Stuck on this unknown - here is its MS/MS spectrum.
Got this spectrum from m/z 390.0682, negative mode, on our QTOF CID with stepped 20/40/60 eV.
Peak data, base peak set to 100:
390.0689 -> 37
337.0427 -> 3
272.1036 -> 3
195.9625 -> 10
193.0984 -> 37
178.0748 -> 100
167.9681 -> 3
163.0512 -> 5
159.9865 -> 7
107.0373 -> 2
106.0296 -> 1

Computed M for [M-H]-: 390.0682 + 1.0073 = 391.0755
Formula: C18H18ClN3O3S, -0.7 ppm, RDBE 11 (one of 171 candidates at 10 ppm).
With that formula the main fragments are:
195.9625 C8H3ClNOS-, loss of C10H14N2O2
193.0984 C10H13N2O2-, loss of C8H4ClNOS
159.9865 C8H2NOS-, loss of C10H15ClN2O2
Interpreted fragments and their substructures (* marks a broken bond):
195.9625 *Cc1cnoc1-c1ccc(Cl)s1
193.0984 *Nc1cc(C(=O)N(C)C)ccc1OC
159.9865 *Cc1cnoc1-c1ccc(*)s1
The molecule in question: 3-({[5-(5-chlorothiophen-2-yl)-1,2-oxazol-4-yl]methyl}amino)-4-methoxy-N,N-dimethylbenzamide (C18H18ClN3O3S), SMILES c1cc(-c2oncc2CNc2cc(C(=O)N(C)C)ccc2OC)sc1Cl.
